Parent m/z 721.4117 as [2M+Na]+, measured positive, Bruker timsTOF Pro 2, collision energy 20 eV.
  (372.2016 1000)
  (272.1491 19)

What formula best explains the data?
C17H27N5O3
Assign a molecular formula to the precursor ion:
C34H54N10NaO6+
Top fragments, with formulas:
372.2016 C17H27N5NaO3+
